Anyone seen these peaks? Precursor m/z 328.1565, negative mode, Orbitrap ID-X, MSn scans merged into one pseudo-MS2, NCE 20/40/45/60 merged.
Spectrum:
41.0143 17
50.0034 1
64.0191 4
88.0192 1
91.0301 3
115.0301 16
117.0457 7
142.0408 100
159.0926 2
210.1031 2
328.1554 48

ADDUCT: [M-H]-
FRAGMENTS: 117.0457 C7H5N2-; 115.0301 C7H3N2-; 64.0191 C4H2N-
FORMULA: C20H19N5
GROUPS: aniline nitrogen; nitrile; benzene ring; pyrimidine
SMILES: Cc1cc(C)c(Nc2ccnc(Nc3ccc(C#N)cc3)n2)c(C)c1
NAME: Dapivirine
